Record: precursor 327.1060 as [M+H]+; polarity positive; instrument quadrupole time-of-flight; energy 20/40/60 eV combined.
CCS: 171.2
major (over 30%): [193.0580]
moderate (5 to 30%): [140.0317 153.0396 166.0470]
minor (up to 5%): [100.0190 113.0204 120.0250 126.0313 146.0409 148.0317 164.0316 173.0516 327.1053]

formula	C17H12F2N4O
smiles	Cc1ccn(Cc2ccn(-c3c(F)cccc3F)n2)c(=O)c1C#N
